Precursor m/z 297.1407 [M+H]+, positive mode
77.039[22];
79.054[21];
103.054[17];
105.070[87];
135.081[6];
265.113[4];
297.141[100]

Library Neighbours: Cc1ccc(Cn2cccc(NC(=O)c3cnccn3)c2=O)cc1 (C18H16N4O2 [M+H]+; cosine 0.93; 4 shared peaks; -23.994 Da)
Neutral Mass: 296.1325
Formula: C18H17FN2O
Smiles: COCc1cccc(CNc2ccnc3c(F)cccc23)c1
Name: 8-fluoro-N-{[3-(methoxymethyl)phenyl]methyl}quinolin-4-amine
Instrument: Bruker timsTOF Pro 2
Collision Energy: 20/40/60 eV combined
Ccs: 172.6
